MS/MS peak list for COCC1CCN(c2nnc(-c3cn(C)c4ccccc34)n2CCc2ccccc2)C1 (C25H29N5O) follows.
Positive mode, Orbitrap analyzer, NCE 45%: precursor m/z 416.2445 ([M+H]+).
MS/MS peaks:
- ABUNDANT (over 30%): 105.070
- LESS ABUNDANT (5 to 30%): 312.183, 280.156, 226.109, 311.175, 416.245, 325.191, 330.172, 252.125, 324.183
- LOW ABUNDANCE (up to 5%): 293.164, 310.167
